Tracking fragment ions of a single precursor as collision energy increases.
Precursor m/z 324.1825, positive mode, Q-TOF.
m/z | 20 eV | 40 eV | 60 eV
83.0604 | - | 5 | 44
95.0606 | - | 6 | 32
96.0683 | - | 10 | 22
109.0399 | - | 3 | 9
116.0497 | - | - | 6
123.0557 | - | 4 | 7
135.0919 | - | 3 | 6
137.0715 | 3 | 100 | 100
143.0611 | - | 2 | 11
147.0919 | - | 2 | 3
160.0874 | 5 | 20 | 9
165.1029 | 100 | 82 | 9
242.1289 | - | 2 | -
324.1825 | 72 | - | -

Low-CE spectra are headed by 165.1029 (C9H13N2O+); high-CE spectra are headed by 137.0715 (C7H9N2O+).
How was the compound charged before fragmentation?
[M+H]+
Based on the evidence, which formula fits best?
C18H21N5O
Structure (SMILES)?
Cc1cccc2c(NC3CCCOC3c3nccn3C)ncnc12
Name:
8-methyl-N-[(2S,3S)-2-(1-methyl-1H-imidazol-2-yl)oxan-3-yl]quinazolin-4-amine
